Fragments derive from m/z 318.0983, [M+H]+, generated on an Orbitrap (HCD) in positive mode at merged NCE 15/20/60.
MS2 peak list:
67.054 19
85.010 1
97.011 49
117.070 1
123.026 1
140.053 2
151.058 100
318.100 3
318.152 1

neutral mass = 317.0908
fragments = 151.058 C9H11S+; 97.011 C5H5S+; 67.054 C5H7+
formula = C17H19NOS2
smiles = CSc1ccccc1NC(=O)C1(c2cccs2)CCCC1
